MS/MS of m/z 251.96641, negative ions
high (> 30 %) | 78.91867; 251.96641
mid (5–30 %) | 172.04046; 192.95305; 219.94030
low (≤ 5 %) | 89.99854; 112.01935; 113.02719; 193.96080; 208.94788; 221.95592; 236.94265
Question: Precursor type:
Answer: [M-H]-
Question: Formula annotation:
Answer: C10H8BrNO2
Question: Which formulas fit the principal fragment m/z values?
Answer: 219.94030 C9H3BrNO-, 192.95305 C8H4BrN-, 172.04046 C10H6NO2-, 78.91867 Br-
Question: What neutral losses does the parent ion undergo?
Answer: CH4O (methanol) to 219.94030, BrH (hydrogen bromide) to 172.04046
Question: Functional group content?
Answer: ester; methoxy; benzene ring; indole; aryl bromide
Question: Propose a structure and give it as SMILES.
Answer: COC(=O)c1c[nH]c2ccc(Br)cc12
Question: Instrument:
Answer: Orbitrap ID-X, MSn scans merged into one pseudo-MS2
Question: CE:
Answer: stepped or merged NCE 20/40/45/60
